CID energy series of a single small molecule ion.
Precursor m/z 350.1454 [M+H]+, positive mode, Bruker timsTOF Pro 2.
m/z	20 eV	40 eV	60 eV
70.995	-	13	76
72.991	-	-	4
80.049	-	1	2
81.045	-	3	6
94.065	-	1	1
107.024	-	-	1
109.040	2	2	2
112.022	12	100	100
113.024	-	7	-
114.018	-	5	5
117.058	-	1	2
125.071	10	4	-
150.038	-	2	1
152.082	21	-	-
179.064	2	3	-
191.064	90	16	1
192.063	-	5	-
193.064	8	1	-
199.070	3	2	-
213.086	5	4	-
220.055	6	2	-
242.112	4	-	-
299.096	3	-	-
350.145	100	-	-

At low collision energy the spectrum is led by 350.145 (C16H21FN5OS+); at high energy, 112.022 (C5H6NS+) takes over.
- Major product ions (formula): 191.064 C10H11N2S+; 152.082 C7H10N3O+; 112.022 C5H6NS+
- Which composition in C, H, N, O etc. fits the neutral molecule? C16H20FN5OS
- Structure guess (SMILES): c1cc(C(=O)N(C)CC2CC(F)CN2Cc2csc(C)n2)cnn1
